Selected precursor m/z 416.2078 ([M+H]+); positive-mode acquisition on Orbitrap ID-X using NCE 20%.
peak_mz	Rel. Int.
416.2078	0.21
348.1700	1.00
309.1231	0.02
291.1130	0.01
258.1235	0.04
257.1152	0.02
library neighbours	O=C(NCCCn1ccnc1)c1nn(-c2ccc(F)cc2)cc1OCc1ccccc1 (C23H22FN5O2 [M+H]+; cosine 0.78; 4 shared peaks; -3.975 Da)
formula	C24H25N5O2
fragments	348.1700 C21H22N3O2+; 258.1235 C14H16N3O2+
smiles	O=C(NCCCn1ccnc1)c1cn(Cc2ccccc2)nc1OCc1ccccc1
